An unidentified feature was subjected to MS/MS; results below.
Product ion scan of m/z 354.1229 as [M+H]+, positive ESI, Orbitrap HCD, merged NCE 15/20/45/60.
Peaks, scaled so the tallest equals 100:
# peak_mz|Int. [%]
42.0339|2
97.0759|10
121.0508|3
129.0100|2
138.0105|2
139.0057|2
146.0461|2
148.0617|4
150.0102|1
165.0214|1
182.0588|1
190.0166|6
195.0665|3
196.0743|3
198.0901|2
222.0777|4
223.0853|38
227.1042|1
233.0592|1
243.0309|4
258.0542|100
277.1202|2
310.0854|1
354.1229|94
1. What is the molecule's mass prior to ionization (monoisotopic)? 353.1156
2. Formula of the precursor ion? C17H17ClN7+
3. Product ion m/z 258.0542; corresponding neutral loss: C5H8N2
4. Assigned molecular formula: C17H16ClN7
5. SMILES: Cc1cc(C)n(-c2nc(Nc3ccc(Cl)cc3)c3ncn(C)c3n2)n1
